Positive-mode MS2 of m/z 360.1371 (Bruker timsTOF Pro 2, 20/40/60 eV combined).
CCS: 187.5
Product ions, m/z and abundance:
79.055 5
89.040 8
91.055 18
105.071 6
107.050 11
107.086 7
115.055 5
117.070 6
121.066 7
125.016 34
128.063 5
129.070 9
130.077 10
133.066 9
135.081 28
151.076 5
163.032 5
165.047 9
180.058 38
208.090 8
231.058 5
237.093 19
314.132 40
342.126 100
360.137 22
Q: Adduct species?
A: [M+H]+
Q: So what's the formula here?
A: C20H22ClNO3
Q: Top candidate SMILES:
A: CC(Oc1cccc(CO)c1)C(=O)N1CC(Cc2ccccc2Cl)C1
